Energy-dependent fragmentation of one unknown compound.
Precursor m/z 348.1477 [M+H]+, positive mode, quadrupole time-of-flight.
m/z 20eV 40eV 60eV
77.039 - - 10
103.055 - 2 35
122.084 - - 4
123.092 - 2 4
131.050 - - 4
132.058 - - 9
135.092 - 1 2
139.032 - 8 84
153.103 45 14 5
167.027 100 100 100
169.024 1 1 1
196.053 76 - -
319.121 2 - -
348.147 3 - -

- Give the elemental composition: C18H22ClN3O2
- Please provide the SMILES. Cn1cc(C2OCCC2CNCc2cc(Cl)cc3c2OCC3)cn1
